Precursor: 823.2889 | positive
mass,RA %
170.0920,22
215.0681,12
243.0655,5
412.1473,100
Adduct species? [2M+H]+
Formula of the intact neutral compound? C19H20F3N3O4
Please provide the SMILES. C1(=O)NC(=O)C2(CCCN(C(=O)C3CC(c4ccc(OC(F)(F)F)cc4)C3)C2)N1
Which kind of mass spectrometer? Bruker timsTOF Pro 2
CE: 40 eV
CCS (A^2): 261.7
